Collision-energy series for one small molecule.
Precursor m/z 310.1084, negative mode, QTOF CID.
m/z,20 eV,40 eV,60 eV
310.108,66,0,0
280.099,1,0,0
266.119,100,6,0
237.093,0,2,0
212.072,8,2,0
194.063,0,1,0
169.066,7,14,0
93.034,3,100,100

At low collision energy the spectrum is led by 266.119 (C17H16NO2-); at high energy, 93.034 (C6H5O-) takes over.
Q: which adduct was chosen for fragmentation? [M-H]-
Annotate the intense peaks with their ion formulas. 266.119 C17H16NO2-, 169.066 C12H9O-, 93.034 C6H5O-
Neutral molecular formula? C18H17NO4
Structure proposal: O=C(O)C1CCN(C(=O)c2cccc(Oc3ccccc3)c2)C1
